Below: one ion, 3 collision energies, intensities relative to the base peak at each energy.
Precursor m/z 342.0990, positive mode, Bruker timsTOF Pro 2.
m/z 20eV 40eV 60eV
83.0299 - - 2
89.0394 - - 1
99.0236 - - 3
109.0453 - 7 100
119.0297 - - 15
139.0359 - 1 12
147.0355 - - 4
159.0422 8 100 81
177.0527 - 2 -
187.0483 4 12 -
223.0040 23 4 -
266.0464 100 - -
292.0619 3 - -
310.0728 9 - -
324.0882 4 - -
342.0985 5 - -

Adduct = [M+H]+
Formula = C13H18F3NO4S
Smiles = CN(CC(O)COC)S(=O)(=O)c1ccc(C(F)(F)F)cc1C
Name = N-(2-hydroxy-3-methoxypropyl)-N,2-dimethyl-4-(trifluoromethyl)benzene-1-sulfonamide
